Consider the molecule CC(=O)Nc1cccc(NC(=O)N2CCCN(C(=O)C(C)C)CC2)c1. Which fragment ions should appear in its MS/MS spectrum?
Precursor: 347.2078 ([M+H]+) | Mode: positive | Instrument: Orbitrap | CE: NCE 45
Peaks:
(58.0648 40)
(84.0805 12)
(98.0960 15)
(101.1069 50)
(110.0960 15)
(112.1116 64)
(127.0861 100)
(128.1066 11)
(129.1382 12)
(143.0364 12)
(347.2064 10)
